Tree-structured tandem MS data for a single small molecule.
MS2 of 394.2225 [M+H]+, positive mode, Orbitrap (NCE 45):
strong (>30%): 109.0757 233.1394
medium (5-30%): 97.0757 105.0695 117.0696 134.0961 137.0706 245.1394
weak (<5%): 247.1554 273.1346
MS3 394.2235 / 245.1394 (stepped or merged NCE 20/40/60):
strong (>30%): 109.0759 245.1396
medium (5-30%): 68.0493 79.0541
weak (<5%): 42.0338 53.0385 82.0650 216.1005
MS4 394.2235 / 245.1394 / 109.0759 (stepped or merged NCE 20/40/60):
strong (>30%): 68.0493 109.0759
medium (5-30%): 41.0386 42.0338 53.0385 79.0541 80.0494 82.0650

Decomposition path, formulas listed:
C22H28N5O2+, minus C9H11NO gives C13H17N4O+, minus C7H8N2O gives C6H9N2+
Formula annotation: C22H27N5O2. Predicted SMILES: c1c(C)nn(-c2nc(CCC)cc(=O)n2CC(=O)NCCc2ccccc2)c1C.
